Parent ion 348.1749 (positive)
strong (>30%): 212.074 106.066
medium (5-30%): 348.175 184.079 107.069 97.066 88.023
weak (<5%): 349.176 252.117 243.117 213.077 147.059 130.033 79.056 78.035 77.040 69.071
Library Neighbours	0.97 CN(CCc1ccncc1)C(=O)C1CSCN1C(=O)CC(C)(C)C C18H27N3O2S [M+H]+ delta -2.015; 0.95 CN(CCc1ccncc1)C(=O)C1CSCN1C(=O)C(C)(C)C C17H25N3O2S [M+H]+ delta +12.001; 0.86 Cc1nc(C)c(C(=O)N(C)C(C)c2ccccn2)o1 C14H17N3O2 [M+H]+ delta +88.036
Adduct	[M+H]+
Neutral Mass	347.1667
Candidate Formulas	C18H25N3O2S (+2.5 ppm), C12H27F2N3O4S (-4.1 ppm), C15H21N7O3 (-8.5 ppm), C16H24F3N3S (+9.6 ppm); 50 CHNOPSFCl formulas within 10 ppm
Formula	C18H25N3O2S
Groups	amide; thioether; pyridine
Smiles	C1CCC(C(=O)N2CSCC2C(=O)N(C)CCc2ccncc2)C1
Instrument	Bruker timsTOF Pro 2
Collision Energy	20/40/60 eV combined
Ccs	178.5
